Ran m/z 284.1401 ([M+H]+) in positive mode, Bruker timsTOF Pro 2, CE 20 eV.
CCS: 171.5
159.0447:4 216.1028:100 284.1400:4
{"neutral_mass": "283.1321", "formula": "C16H17N3O2", "fragments": "216.1028 C13H14NO2+; 159.0447 C10H7O2+", "smiles": "Cc1c(C(=O)NC(C)Cn2ccnc2)oc2ccccc12"}
